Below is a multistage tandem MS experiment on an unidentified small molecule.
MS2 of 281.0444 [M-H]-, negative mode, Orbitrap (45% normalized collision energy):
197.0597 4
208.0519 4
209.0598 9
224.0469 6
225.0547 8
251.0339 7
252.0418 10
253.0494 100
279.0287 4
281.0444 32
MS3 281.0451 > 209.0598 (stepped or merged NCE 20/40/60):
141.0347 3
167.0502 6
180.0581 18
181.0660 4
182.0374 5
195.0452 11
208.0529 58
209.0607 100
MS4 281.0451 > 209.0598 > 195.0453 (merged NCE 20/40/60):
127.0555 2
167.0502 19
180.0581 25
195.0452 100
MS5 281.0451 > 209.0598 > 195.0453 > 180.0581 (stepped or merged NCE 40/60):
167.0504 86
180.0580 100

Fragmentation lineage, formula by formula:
C16H9O5- -(C2O3)-> C14H9O2- -(CH2)-> C13H7O2-
{"formula": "C16H10O5", "class": "Phenylpropanoids and polyketides / Isoflavonoids", "smiles": "c12ccc(-c3coc4cc(O)ccc4c3=O)cc1OCO2", "name": "Pseudobaptigenin"}
